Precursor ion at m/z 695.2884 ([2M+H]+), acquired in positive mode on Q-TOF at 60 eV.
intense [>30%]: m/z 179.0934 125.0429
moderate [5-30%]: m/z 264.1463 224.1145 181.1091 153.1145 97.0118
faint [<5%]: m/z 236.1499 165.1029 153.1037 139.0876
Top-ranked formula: C16H21N5O2S. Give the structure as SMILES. CCC(NC(=O)N1CCN(c2cnn(C)c2)C(=O)C1)c1cccs1.
